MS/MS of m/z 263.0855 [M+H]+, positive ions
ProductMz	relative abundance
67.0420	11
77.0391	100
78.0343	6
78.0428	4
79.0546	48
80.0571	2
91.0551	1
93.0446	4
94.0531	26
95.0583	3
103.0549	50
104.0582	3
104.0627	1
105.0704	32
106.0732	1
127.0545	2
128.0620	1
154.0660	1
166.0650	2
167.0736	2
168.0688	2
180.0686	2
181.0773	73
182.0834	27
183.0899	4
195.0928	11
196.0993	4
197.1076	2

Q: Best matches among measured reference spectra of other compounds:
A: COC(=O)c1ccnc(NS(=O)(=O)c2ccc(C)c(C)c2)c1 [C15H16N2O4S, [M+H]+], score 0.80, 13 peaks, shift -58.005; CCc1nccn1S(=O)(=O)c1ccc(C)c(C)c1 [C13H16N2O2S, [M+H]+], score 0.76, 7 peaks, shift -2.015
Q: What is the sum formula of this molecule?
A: C13H14N2O2S
Q: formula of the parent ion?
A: C13H15N2O2S+
Q: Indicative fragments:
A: 77.0391 = phenyl
Q: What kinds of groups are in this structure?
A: sulfonamide, benzene ring, pyridine
Q: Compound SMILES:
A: O=S(=O)(Nc1ccccn1)c1ccc(C)c(C)c1
Q: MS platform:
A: Bruker timsTOF Pro 2
Q: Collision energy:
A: 60 eV
Q: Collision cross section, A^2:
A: 159.7
